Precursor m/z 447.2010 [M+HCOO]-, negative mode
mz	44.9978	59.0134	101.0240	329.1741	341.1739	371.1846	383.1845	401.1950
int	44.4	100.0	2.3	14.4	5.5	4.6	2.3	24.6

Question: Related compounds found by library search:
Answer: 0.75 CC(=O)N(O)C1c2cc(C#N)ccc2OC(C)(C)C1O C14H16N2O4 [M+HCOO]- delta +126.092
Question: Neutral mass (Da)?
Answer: 402.2042
Question: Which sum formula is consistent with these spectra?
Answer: C23H30O6
Question: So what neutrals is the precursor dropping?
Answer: CH2O2 (formic acid from the adduct) to 401.1950
Question: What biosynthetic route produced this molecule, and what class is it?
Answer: Terpenoids > Steroids > Pregnane steroids
Question: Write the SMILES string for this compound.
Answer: CC(=O)OCC(=O)C1(O)CCC2C3CCC4=CC(=O)C=CC4(C)C3C(O)CC21C
Question: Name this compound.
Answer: prednisolone acetate
Question: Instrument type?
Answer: Orbitrap ID-X
Question: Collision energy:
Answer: NCE 20
